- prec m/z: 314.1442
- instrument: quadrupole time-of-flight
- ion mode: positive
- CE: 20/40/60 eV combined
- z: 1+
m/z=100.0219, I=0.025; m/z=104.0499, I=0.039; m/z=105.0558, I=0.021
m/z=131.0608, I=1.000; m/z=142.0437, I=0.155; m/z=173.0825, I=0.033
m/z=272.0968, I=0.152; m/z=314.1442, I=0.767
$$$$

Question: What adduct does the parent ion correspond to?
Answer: [M+H]+
Question: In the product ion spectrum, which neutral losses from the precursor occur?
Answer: C3H6 (propene) to 272.0968
Question: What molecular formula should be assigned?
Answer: C16H19N5S
Question: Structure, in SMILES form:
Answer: CC(C)n1cnc2ccc(CNc3nc(C4CC4)ns3)cc21
Question: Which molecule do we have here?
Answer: 3-cyclopropyl-N-{[1-(propan-2-yl)-1H-1,3-benzodiazol-6-yl]methyl}-1,2,4-thiadiazol-5-amine
